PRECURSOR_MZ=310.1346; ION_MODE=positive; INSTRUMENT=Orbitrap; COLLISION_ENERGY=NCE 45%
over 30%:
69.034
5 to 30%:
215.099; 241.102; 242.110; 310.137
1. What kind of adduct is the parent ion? [M+H]+
2. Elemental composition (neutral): C18H16FN3O
3. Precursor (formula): C18H17FN3O+
4. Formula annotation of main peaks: 242.110 C14H13FN3+; 69.034 C4H5O+
5. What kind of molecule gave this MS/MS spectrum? Azoles / Imidazoles
6. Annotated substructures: amide; benzene ring; pyridine; imidazole; aryl fluoride
7. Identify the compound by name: N-[2-(4-fluorophenyl)-7-methylimidazo[1,2-a]pyridin-3-yl]cyclopropanecarboxamide
8. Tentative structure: Cc1ccn2c(NC(=O)C3CC3)c(-c3ccc(F)cc3)nc2c1
